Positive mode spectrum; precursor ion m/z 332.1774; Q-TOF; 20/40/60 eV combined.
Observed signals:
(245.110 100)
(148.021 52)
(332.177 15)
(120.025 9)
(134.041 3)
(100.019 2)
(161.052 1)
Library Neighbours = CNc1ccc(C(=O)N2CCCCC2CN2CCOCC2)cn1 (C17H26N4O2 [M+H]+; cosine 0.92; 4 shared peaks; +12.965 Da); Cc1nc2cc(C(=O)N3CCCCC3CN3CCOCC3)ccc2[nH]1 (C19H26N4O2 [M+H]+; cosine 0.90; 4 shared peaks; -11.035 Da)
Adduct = [M+H]+
Candidate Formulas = C9H24F2N7O2P (+1.2 ppm), C18H22FN3O2 (+1.6 ppm), C15H26ClF4N (+3.4 ppm), C8H26ClN9OS (+9.6 ppm); 34 CHNOPSFCl formulas within 10 ppm
Formula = C18H22FN3O2
Precursor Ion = C18H23FN3O2+
Fragments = 245.110 C14H14FN2O+, 148.021 C8H3FNO+, 120.025 C7H3FN+
Smiles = N#Cc1cc(C(=O)N2CCCCC2CN2CCOCC2)ccc1F
